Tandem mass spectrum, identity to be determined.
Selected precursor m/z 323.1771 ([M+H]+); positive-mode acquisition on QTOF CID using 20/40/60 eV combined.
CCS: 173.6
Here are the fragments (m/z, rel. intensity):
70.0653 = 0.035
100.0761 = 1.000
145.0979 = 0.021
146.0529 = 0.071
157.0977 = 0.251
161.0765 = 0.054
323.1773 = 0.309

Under [M+H]+, neutral M equals 323.1771 - 1.0073 = 322.1698 Da.
formula_candidates=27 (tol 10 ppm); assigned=C17H23FN2O3; error=+1.7 ppm; rdbe=7
With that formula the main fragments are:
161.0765 C11H10F+, loss of C6H14N2O3
157.0977 C7H13N2O2+, loss of C10H11FO
146.0529 C10H7F+, loss of C7H17N2O3
100.0761 C5H10NO+, loss of C12H14FNO2; methylene-morpholinium
70.0653 C4H8N+, loss of C13H16FNO3
Which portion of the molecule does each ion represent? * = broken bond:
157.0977 *CNC(=O)CN1CCOCC1
100.0761 *CN1CCOCC1
The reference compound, N1(CC(=O)NCC2CCOC2c2ccc(F)cc2)CCOCC1, has the formula C17H23FN2O3.
